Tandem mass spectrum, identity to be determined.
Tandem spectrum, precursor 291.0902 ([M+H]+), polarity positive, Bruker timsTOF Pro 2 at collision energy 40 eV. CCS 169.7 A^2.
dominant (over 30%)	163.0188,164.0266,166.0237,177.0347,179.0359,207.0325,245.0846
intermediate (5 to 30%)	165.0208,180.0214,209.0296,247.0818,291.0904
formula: C15H15ClN2O2
groups: amide, alcohol, benzene ring, pyridine, aryl chloride
smiles: O=C(NC1CCCC1O)c1ccnc2cc(Cl)ccc12
name: 7-chloro-N-[(1S,2S)-2-hydroxycyclopentyl]quinoline-4-carboxamide
